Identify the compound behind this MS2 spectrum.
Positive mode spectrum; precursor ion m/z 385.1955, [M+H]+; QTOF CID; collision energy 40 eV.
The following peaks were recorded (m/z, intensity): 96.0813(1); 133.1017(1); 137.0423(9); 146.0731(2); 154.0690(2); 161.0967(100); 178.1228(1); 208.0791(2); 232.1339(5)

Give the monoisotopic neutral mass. 384.1871. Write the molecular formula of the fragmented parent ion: C22H29N2O2S+. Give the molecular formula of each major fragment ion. 232.1339 C14H18NO2+; 161.0967 C11H13O+; 137.0423 C8H9S+. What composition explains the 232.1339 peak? C14H18NO2+. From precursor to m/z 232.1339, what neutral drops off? C8H11NS. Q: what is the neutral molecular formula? C22H28N2O2S. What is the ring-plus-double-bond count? 10. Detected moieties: amide, benzene ring, pyrrolidine, thiophene. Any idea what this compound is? 4-tert-butyl-N-{3-oxo-3-[2-(thiophen-2-yl)pyrrolidin-1-yl]propyl}benzamide. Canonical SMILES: CC(C)(C)c1ccc(C(=O)NCCC(=O)N2CCCC2c2cccs2)cc1.
